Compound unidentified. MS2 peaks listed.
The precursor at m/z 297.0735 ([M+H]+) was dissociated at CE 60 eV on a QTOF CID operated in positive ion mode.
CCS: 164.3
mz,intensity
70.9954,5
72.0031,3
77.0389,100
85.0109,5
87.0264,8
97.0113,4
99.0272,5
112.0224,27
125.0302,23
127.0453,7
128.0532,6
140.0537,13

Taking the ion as [M+H]+, the neutral mass is 297.0735 - 1.0073 = 296.0662 Da.
A 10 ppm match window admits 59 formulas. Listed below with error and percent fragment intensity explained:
C10H17FN2O3S2 -0.8 ppm, 100%
C11H10F2N6S +2.2 ppm, 100%
C13H16N2O2S2 +3.1 ppm, 100%
C9H16N2O7S -5.4 ppm, 100%
C8H17ClN6S2 +5.9 ppm, 100%
C13H16N2O2S2 and C11H10F2N6S tie on the fragments. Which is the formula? C13H16N2O2S2 (+3.1 ppm, RDBE 7).
Going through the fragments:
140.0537 C7H10NS+, loss of C6H7NO2S
127.0453 C6H9NS+, loss of C7H8NO2S
125.0302 C6H7NS+, loss of C7H10NO2S
112.0224 C5H6NS+, loss of C8H11NO2S
77.0389 C6H5+, loss of C7H12N2O2S2; phenyl
The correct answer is N-[2-(5-ethyl-1,3-thiazol-2-yl)ethyl]benzenesulfonamide, C13H16N2O2S2, SMILES CCc1cnc(CCNS(=O)(=O)c2ccccc2)s1.
